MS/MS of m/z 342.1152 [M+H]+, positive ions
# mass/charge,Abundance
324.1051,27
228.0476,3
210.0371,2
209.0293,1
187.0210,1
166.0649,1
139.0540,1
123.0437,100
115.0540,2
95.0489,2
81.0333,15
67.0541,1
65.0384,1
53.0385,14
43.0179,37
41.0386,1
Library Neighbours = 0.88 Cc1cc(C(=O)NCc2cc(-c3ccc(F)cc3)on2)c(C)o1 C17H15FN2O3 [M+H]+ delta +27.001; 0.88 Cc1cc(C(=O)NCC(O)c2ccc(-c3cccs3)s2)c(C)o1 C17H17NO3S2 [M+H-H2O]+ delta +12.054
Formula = C19H19NO3S
Rdbe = 11
Smiles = Cc1cc(C(=O)NCC(O)c2ccc(-c3ccsc3)cc2)c(C)o1
Instrument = Orbitrap ID-X, MSn scans merged into one pseudo-MS2
Collision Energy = NCE 15/20/40/60 merged
